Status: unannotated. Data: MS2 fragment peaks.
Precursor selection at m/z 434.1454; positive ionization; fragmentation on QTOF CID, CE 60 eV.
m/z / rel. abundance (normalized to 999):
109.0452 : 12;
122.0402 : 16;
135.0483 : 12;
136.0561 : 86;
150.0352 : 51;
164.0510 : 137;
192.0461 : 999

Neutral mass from [M+H]+: 434.1454 - 1.0073 = 433.1381 Da.
196 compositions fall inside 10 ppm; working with C22H22ClF2N3O2 (+2.9 ppm; RDBE 12).
My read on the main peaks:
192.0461 C10H7FNO2+, loss of C12H16ClFN2
164.0510 C9H7FNO+, loss of C13H16ClFN2O
150.0352 C8H5FNO+, loss of C14H18ClFN2O
136.0561 C8H7FN+, loss of C14H16ClFN2O2
Fragments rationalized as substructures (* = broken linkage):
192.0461 *C(=O)c1cc2c(cc1F)NC(=O)CC2
164.0510 *c1cc2c(cc1F)NC(=O)CC2
Hence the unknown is C1Cc2cc(C(=O)NCC(c3c(F)cccc3Cl)N3CCCC3)c(F)cc2NC1=O, corresponding to C22H22ClF2N3O2.
